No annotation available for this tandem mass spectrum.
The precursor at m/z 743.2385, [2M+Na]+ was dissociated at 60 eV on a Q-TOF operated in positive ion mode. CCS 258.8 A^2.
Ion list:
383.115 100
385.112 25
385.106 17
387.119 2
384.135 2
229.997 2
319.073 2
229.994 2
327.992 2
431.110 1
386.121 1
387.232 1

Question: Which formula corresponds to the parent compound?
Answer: C19H21ClN2O3
Question: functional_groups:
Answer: amide, alcohol, benzene ring, pyridine, pyrrolidine, aryl chloride
Question: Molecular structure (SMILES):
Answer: O=C(c1ccc(Cl)c2cccnc12)N1CCCC1C1COCCC1O
